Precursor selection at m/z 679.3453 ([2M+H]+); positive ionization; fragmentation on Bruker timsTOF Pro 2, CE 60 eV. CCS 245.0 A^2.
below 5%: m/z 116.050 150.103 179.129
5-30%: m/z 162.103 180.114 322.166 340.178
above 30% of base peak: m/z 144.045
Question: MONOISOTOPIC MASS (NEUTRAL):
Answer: 339.1695
Question: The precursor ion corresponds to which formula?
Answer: C36H43N10O4+
Question: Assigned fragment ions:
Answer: 340.178 C18H22N5O2+; 162.103 C9H12N3+; 144.045 C9H6NO+
Question: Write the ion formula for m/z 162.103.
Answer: C9H12N3+
Question: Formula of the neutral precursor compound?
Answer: C18H21N5O2
Question: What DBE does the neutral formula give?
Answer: 11
Question: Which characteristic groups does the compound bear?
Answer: amide, alcohol, benzene ring, indole
Question: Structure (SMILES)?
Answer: c1c[nH]c2cccc(C(=O)NCC3CC(c4nncn4C)CC3O)c12
